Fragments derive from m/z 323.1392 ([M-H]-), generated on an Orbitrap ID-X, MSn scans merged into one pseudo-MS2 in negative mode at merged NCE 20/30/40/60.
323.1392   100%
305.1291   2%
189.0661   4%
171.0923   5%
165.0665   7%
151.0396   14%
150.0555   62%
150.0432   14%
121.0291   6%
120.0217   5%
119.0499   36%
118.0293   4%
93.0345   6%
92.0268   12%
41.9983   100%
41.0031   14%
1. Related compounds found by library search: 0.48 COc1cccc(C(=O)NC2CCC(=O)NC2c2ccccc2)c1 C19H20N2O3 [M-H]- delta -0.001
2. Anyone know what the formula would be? C19H20N2O3
3. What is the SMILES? CCC1=NN(C(=O)c2ccc(OC)cc2)C(O)(c2ccccc2)C1
